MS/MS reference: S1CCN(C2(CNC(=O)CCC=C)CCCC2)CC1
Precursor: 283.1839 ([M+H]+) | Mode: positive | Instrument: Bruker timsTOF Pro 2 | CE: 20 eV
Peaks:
strong (>30%): 180.1390 [C11H18NO+] 283.1841 [C15H27N2OS+]
medium (5-30%): 98.0966 [C6H12N+] 100.0758 [C5H10NO+] 104.0531 [C4H10NS+]
